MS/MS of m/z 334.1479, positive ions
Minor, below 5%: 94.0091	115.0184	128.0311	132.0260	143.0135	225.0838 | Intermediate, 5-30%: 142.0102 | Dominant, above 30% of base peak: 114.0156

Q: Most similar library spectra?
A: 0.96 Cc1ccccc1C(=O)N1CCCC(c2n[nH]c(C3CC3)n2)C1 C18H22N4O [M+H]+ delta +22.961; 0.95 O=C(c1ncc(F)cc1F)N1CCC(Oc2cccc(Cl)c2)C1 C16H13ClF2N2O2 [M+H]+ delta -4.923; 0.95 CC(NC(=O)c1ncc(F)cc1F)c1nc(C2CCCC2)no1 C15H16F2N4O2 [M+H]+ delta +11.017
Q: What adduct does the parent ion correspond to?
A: [M+H]+
Q: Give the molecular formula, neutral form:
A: C16H17F2N5O
Q: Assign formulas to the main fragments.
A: 142.0102 C6H2F2NO+, 114.0156 C5H2F2N+
Q: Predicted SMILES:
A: O=C(c1ncc(F)cc1F)N1CCCC1Cn1cc(C2CC2)nn1
Q: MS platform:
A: Bruker timsTOF Pro 2
Q: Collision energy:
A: 60 eV
Q: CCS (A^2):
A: 172.6
